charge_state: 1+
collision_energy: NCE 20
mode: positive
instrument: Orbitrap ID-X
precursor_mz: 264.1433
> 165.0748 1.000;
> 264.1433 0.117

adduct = [M+Na]+
neutral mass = 241.1539
candidate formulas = C10H19N5O2 (+0.8 ppm), C7H20FN5O3 (-3.9 ppm)
formula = C10H19N5O2
fragments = 165.0748 C5H10N4NaO+
rdbe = 4
class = Organoheterocyclic compounds > Azoles > Triazoles
smiles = c1(=O)n(C(=O)NC(C)(C)C)nc(C(C)C)n1N
name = Amicarbazone
